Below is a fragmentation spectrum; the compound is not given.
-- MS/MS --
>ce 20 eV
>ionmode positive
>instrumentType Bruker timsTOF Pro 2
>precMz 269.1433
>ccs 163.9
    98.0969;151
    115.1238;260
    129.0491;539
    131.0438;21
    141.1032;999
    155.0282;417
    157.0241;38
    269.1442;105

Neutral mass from [M+H]+: 269.1433 - 1.0073 = 268.1360 Da.
Searched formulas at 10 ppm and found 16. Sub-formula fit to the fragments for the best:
C12H20N4OS +0.9 ppm, 98%
C10H22FN2O3P +3.0 ppm, 98%
C9H21FN4O2S -3.4 ppm, 80%
C9H18F2N4O3 +4.9 ppm, 75%
C10H25N2O2PS -5.3 ppm, 80%
Result: C12H20N4OS (+0.9 ppm, RDBE 5). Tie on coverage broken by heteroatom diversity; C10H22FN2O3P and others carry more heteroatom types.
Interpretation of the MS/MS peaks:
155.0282 C6H7N2OS+, loss of C6H14N2
141.1032 C7H13N2O+, loss of C5H8N2S
129.0491 C5H9N2S+, loss of C7H12N2O
115.1238 C6H15N2+, loss of C6H6N2OS
98.0969 C6H12N+, loss of C6H9N3OS
Compound: CCc1cnc(NC(=O)NC2CCN(C)CC2)s1; Formula: C12H20N4OS
